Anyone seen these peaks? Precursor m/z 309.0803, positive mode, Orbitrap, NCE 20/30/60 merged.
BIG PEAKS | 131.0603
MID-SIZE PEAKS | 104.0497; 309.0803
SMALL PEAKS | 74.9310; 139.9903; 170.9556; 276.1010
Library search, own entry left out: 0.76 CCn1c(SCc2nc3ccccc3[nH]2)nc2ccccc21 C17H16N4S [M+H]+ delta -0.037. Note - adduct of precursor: [M+H]+. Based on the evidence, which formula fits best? C16H12N4OS. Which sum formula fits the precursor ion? C16H13N4OS+. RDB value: 13. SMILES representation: c1cccc2[nH]c(SCc3nc4ccccc4[nH]3)nc(=O)c12.
